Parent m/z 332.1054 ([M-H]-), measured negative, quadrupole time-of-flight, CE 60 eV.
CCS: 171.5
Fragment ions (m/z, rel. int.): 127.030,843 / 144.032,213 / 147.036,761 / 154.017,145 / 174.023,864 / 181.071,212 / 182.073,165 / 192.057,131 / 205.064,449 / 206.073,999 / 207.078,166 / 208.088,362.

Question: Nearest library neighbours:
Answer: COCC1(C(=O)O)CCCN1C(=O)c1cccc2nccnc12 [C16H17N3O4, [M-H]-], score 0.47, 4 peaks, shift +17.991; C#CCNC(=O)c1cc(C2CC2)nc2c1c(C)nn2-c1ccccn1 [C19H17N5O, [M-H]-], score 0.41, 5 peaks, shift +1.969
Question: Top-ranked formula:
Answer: C16H16FN3O4
Question: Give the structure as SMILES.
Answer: COCC1(C(=O)O)CCCN1C(=O)c1cc(F)cc2nccnc12
